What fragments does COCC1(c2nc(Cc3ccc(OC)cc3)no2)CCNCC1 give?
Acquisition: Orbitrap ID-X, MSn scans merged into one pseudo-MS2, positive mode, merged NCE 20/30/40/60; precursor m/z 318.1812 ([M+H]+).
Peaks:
major | 78.0463 [C6H6+] / 91.0541 [C7H7+] / 121.0647 [C8H9O+] / 156.1018
moderate | 51.0229 [C4H3+] / 65.0385 [C5H5+] / 77.0385 [C6H5+] / 93.0572 [C6H7N+] / 95.0490 [C6H7O+] / 96.0807 [C6H10N+] / 119.0603 [C7H7N2+] / 120.0681 [C7H8N2+] / 136.0756 / 148.0630 [C8H8N2O+] / 163.0866 [C9H11N2O+]
minor | 318.1817 [C17H24N3O3+]
